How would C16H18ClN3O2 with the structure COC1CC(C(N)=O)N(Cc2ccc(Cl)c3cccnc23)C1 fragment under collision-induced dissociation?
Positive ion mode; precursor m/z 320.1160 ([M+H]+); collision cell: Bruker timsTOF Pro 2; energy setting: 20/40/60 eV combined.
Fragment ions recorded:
strong (>30%): 141.0585 [C10H7N+] 176.0271 [C10H7ClN+]
medium (5-30%): 243.0694 [C14H12ClN2+] 275.0951 [C15H16ClN2O+] 320.1165 [C16H19ClN3O2+]
weak (<5%): 140.0508 [C10H6N+]
Ion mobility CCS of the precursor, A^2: 166.1
